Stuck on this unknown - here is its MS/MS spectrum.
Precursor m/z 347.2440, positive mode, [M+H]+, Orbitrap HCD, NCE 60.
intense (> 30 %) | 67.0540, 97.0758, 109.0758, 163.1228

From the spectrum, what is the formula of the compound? C19H30N4O2. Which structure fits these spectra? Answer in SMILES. Cn1cc(CN2CCN(C(=O)C3CCCO3)CC2)c(C2CCCC2)n1.
